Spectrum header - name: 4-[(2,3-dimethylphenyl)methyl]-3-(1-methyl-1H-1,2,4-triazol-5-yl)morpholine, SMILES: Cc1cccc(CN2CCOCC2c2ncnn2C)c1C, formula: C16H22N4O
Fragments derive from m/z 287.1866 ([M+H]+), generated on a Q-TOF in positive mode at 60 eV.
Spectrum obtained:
above 30% of base peak: 91.055 [C7H7+] 119.086 [C9H11+]
5-30%: 77.039 [C6H5+] 103.055 [C8H7+] 104.062 [C8H8+] 115.055 [C9H7+] 117.070 [C9H9+]
below 5%: 79.055 93.070 [C7H9+]
CCS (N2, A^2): 167.7
